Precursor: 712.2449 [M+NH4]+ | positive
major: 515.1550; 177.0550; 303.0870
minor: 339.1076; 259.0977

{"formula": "C32H38O17", "precursor_ion": "C32H42NO17+", "class": "Cinnamic acids and derivatives / Hydroxycinnamic acids and derivatives", "np_class": "Shikimates and Phenylpropanoids > Phenylpropanoids (C6-C3)", "smiles": "COc1cc(C=CC(=O)OCC2OC(CO)(OC3OC(CO)C(O)C(O)C3O)C(OC(=O)C=Cc3ccc(O)c(OC)c3)C2O)ccc1O", "name": "helonioside A", "main_family": "Smilacaceae", "instrument": "Orbitrap ID-X", "collision_energy": "15% (normalized)"}
